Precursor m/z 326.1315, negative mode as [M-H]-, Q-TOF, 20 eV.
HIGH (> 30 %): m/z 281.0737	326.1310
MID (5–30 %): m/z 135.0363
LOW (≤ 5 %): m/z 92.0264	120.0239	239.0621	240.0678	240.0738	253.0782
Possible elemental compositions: C18H18FN3O2 (+1.4 ppm), C18H21N3OS (-5.4 ppm), C11H23F2N5S2 (+7.6 ppm), C15H22FN3O2S (-8.9 ppm); 40 CHNOPSFCl formulas within 10 ppm. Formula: C18H18FN3O2. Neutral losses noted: C2H7N (dimethylamine or ethylamine) to 281.0737. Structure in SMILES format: CN(C)C(=O)COc1cccc(CNc2cccc(F)c2C#N)c1.
